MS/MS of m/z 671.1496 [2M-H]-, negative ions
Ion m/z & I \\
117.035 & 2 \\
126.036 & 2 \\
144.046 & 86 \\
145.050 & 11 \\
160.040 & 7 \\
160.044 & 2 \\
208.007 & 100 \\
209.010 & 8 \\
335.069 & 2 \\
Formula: C15H16N2O5S. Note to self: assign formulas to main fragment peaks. 144.046 C9H6NO-. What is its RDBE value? 9. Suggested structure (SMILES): O=C(O)C1CCCCN1S(=O)(=O)c1ccccc1-c1ccno1. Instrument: Bruker timsTOF Pro 2. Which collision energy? 60 eV. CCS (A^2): 242.8.
